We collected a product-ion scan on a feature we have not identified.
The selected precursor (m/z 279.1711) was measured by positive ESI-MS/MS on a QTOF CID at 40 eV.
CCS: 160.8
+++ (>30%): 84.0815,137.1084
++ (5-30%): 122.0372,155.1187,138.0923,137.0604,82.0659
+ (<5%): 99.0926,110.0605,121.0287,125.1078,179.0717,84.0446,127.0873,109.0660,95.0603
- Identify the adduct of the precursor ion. [M+H]+
- Neutral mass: 278.1630
- State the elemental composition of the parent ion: C15H23N2O3+
- Major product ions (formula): 155.1187 C8H15N2O+; 138.0923 C8H12NO+; 137.1084 C8H13N2+; 137.0604 C8H9O2+; 122.0372 C7H6O2+; 99.0926 C5H11N2+; 84.0815 C5H10N+; 82.0659 C5H8N+
- Identify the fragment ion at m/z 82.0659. C5H8N+
- To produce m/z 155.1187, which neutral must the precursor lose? C7H8O2
- Are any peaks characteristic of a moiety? 84.0815 = tetrahydropyridinium (piperidine type)
- what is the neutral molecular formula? C15H22N2O3
- Ring/double-bond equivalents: 6
- What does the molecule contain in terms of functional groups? amide, methoxy, primary amine, benzene ring, piperidine
- Write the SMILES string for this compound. C(COc1ccccc1OC)C(=O)N1CCCC(N)C1
